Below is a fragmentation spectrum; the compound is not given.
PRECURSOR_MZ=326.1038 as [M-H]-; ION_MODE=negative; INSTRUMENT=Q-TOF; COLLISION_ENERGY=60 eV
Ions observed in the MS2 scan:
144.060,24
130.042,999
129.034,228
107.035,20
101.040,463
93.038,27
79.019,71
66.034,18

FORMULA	C18H17NO5
GROUPS	carboxylic acid, tertiary amine, benzene ring, morpholine, furan
SMILES	O=C(O)c1cc2cc(CN3CCOC(c4ccco4)C3)ccc2o1
